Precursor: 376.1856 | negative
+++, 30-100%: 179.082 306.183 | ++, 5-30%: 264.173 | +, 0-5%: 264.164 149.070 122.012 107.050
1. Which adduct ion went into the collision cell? [M-H]-
2. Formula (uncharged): C17H26F3N3O3
3. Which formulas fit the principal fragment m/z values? 306.183 C16H24N3O3-, 179.082 C9H11N2O2-
4. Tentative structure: C(C)(C)Cn1[nH]c(CC(=O)N2CCC(C(C)(O)C(F)(F)F)CC2)cc1=O
5. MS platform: Bruker timsTOF Pro 2
6. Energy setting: 40 eV
7. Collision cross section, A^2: 189.0
